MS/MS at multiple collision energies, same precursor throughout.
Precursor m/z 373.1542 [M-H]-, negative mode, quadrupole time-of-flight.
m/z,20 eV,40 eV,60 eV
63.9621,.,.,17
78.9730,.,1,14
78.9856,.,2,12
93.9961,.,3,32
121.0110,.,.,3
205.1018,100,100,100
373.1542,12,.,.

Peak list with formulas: 205.1018 C8H17N2O2S-; 93.9961 CH4NO2S-; 78.9856 CH3O2S-; 78.9730 HNO2S-; 63.9621 O2S-
Candidate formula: C15H26N4O5S
Top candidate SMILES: CS(=O)(=O)NCCC1CCCCN1C(=O)NCCN1C(=O)CCC1=O
